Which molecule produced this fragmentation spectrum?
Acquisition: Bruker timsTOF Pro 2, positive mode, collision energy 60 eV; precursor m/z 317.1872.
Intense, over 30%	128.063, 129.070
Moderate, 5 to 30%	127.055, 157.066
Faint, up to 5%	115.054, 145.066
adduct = [M+H]+
neutral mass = 316.1787
precursor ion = C18H25N2O3+
fragments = 157.066 C11H9O+; 129.070 C10H9+; 128.063 C10H8+; 127.055 C10H7+
formula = C18H24N2O3
rdbe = 8
groups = alcohol; urea; benzene ring
name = 3-[(2R)-2-hydroxypropyl]-1-{[2-(propan-2-yloxy)naphthalen-1-yl]methyl}urea
smiles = c12ccccc1c(CNC(=O)NCC(C)O)c(OC(C)C)cc2
